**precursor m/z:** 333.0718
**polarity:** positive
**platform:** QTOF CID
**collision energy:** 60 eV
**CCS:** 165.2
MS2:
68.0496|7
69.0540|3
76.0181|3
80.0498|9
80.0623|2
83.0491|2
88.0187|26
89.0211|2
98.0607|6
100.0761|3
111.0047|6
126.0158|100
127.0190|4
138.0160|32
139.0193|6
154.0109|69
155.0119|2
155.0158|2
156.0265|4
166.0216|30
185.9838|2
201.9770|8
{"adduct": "[M+H]+", "neutral_mass": "332.0642", "precursor_ion": "C13H15F2N2O4S+", "fragments": "201.9770 C7H2F2NO2S+; 138.0160 C7H2F2N+; 111.0047 C6HF2+; 100.0761 C5H10NO+; 98.0607 C5H8NO+; 80.0498 C5H6N+; 68.0496 C4H6N+", "formula": "C13H14F2N2O4S", "rdbe": "7", "groups": "alcohol; methoxy; nitrile; sulfonamide; benzene ring; pyrrolidine; aryl fluoride", "smiles": "COC1CC(CO)N(S(=O)(=O)c2c(F)cc(C#N)cc2F)C1"}
